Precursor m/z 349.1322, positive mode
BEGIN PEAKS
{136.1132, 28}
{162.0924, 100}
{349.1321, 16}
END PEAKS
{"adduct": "[M+H]+", "formula": "C18H21ClN2O3", "fragments": "162.0924 C10H12NO+, 136.1132 C9H14N+", "smiles": "COc1cc(NC(=O)c2cc(C)n(C3CC3)c2C)c(OC)cc1Cl", "instrument": "Bruker timsTOF Pro 2", "collision_energy": "20 eV", "ccs": "186.6"}
